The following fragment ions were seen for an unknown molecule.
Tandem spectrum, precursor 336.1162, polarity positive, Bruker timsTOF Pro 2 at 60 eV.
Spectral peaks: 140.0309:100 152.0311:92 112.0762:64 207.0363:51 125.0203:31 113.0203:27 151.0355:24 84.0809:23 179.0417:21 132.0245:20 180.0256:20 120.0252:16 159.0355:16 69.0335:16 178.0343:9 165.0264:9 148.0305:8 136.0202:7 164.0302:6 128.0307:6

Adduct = [M+H]+
Neutral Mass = 335.1081
Precursor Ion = C16H16F2N3O3+
Fragments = 207.0363 C10H5F2N2O+; 113.0203 C6H3F2+; 112.0762 C6H10NO+
Formula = C16H15F2N3O3
Rdbe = 10
Groups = ester, lactam, benzene ring, pyrazole, aryl fluoride
Name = 2-(2-oxopyrrolidin-1-yl)ethyl 1-(2,4-difluorophenyl)-1H-pyrazole-4-carboxylate
Smiles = O=C(OCCN1CCCC1=O)c1cnn(-c2ccc(F)cc2F)c1
